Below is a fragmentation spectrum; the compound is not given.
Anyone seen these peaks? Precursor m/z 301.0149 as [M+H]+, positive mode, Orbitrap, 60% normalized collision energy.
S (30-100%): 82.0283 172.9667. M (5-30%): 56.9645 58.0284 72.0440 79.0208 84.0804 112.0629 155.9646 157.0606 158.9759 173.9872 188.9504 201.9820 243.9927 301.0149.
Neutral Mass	300.0068
Precursor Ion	C12H11Cl2N2O3+
Fragments	157.0606 C6H9N2O3+, 112.0629 C5H8N2O+
Formula	C12H10Cl2N2O3
Rdbe	8
Groups	benzene ring, pyrimidine, aryl chloride
Name	6-(2,3-dichlorophenoxy)-1,3-dimethyl-2,4(1H,3H)-pyrimidinedione
Smiles	c1(=O)n(C)c(Oc2cccc(Cl)c2Cl)cc(=O)n1C
